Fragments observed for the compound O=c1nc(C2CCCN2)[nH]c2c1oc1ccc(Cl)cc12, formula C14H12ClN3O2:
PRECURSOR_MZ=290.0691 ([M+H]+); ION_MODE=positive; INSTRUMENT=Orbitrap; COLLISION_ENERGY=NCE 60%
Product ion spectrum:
S, 30-100% | 70.065 [C4H8N+] / 221.012 [C10H6ClN2O2+]
M, 5-30% | 166.006 / 194.001
W, 0-5% | 123.000 / 203.985 [C10H3ClNO2+] / 258.020 [C13H7ClN2O2+] / 68.049 [C4H6N+] / 261.043 [C13H10ClN2O2+] / 150.011 / 138.011 / 203.001 [C10H4ClN2O+]
